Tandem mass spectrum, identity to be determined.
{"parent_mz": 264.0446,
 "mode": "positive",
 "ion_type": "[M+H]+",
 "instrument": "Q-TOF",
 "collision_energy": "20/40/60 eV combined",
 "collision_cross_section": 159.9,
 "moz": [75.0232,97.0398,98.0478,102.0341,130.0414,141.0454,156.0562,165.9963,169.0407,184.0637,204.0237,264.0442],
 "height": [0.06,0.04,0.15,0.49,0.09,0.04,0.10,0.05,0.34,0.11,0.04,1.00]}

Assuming [M+H]+, what neutral mass results? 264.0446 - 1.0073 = 263.0373 Da.
Even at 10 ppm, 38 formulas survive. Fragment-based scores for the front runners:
C11H9N3O3S +3.3 ppm, 100%
C7H8F2N5O2P -4.0 ppm, 94%
C8H8ClF2N5O -4.6 ppm, 87%
Going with C11H9N3O3S here - most fragments fit it, +3.3 ppm off, RDBE 9.
Going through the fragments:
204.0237 C9H6N3OS+, loss of C2H4O2
165.9963 C7H4NO2S+, loss of C4H6N2O
102.0341 C7H4N+, loss of C4H6N2O3S
98.0478 C4H6N2O+, loss of C7H4NO2S
75.0232 C6H3+, loss of C5H7N3O3S
Each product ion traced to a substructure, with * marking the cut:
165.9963 *S(=O)(=O)c1cccc(C#N)c1
102.0341 *c1cccc(C#N)c1
98.0478 *Nc1cc(C)on1
75.0232 *c1cccc(*)c1
The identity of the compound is Cc1cc(NS(=O)(=O)c2cccc(C#N)c2)no1, formula C11H9N3O3S.
